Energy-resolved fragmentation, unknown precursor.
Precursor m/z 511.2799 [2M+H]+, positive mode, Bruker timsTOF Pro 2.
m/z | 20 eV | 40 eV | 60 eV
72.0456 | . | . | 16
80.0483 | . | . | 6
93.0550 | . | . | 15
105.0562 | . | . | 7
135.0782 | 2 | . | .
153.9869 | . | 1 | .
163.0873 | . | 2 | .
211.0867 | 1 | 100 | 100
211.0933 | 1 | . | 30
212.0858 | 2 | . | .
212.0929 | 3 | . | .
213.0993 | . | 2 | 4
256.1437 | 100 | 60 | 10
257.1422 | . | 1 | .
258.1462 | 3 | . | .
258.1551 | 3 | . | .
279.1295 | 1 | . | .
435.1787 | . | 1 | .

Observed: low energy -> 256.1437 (C15H18N3O+) base peak; high energy -> 211.0867 (C13H11N2O+) base peak.
Give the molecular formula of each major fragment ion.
256.1437 C15H18N3O+, 211.0867 C13H11N2O+, 72.0456 C3H6NO+
What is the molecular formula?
C15H17N3O
Title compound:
N,N-dimethyl-4-{[(pyridin-4-yl)methyl]amino}benzamide
Please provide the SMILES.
CN(C)C(=O)c1ccc(NCc2ccncc2)cc1
